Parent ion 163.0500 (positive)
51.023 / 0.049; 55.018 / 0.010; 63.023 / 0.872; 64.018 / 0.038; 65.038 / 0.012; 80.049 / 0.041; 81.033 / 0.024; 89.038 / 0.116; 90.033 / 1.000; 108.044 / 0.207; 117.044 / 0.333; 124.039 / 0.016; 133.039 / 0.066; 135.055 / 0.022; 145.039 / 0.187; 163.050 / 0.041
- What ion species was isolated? [M+H]+
- Based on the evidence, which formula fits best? C8H6N2O2
- Key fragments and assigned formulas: 145.039 C8H5N2O+; 133.039 C7H5N2O+; 117.044 C7H5N2+
- In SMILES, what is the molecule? O=C(O)c1ccc2cccnn12
- MS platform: Orbitrap ID-X
- Energy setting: NCE 60%
